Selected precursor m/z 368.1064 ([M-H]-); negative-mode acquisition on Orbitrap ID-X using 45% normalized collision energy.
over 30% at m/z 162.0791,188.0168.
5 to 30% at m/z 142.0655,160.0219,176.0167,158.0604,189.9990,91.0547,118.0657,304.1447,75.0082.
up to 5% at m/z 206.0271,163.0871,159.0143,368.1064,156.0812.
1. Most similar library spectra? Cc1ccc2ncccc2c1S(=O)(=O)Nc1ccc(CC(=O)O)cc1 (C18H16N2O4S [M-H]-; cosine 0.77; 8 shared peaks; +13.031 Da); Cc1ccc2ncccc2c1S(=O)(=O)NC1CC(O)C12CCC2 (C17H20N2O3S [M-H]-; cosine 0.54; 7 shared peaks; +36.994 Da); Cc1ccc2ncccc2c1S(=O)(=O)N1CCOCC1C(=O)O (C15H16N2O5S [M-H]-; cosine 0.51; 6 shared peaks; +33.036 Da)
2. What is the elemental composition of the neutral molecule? C19H19N3O3S
3. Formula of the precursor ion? C19H18N3O3S-
4. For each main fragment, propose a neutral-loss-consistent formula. 206.0271 C10H8NO2S-; 188.0168 C10H6NOS-; 176.0167 C9H6NOS-; 163.0871 C9H11N2O-; 162.0791 C9H10N2O-; 160.0219 C9H6NS-; 118.0657 C8H8N-; 91.0547 C7H7-
5. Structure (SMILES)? c1cnc2c(S(=O)(=O)Nc3ccc(CC(=O)NC)cc3)c(C)ccc2c1
